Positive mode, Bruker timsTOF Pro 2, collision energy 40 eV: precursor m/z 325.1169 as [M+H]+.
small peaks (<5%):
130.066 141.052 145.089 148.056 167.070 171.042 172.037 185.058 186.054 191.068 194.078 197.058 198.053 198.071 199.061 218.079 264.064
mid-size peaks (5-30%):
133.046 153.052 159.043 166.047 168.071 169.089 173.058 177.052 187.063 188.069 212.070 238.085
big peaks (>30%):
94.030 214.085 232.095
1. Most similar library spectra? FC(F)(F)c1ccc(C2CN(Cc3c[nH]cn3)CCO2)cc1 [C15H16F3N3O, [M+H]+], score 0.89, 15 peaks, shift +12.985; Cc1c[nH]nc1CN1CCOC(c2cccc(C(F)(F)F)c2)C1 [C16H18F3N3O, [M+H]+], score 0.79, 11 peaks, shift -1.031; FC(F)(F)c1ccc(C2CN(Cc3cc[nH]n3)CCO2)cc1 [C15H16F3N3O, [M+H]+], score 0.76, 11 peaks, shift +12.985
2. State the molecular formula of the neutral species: C16H15F3N2O2
3. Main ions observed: 232.095 C11H13F3NO+, 214.085 C11H11F3N+, 188.069 C9H9F3N+
4. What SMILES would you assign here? O=C(c1ccc[nH]1)N1CCOC(c2ccc(C(F)(F)F)cc2)C1
5. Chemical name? 4-(1H-pyrrole-2-carbonyl)-2-[4-(trifluoromethyl)phenyl]morpholine
